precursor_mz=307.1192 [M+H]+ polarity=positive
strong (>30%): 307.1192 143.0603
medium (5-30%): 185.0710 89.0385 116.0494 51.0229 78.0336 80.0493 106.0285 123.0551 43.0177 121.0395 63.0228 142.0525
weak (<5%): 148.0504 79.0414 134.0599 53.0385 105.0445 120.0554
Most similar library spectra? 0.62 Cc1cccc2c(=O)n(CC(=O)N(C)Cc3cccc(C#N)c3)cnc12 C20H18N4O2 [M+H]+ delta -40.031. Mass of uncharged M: 306.1117. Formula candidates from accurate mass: C8H16FN8O2P (+0.4 ppm), C17H14N4O2 (+0.8 ppm), C10H14N10S (-1.4 ppm), C14H15FN4O3 (-2.9 ppm), C7H20F2N6OS2 (+3.6 ppm); 22 CHNOPSFCl formulas within 5 ppm. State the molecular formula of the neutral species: C17H14N4O2. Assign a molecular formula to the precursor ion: C17H15N4O2+. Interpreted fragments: 185.0710 C11H9N2O+, 143.0603 C9H7N2+, 116.0494 C8H6N+. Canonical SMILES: CC(=O)c1ccc2[nH]cc(C=NNC(=O)c3ccncc3)c2c1. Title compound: N'-[(5-acetyl-1H-indol-3-yl)methylene]isonicotinohydrazide. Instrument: Orbitrap ID-X, MSn scans merged into one pseudo-MS2. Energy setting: NCE 20/40/45/60 merged.
